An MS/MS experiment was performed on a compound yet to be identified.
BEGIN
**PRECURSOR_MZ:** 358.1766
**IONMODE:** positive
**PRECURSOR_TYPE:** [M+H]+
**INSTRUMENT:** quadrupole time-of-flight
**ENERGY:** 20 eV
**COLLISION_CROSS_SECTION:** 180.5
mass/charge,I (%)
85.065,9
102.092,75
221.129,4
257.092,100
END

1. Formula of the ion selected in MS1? C19H24N3O4+
2. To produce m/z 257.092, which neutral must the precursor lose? C5H11NO
3. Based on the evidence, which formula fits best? C19H23N3O4
4. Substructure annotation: amide; benzene ring
5. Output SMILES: C1CCOC1CNC(=O)c1ccccc1NC(=O)Cc1c(C)noc1C
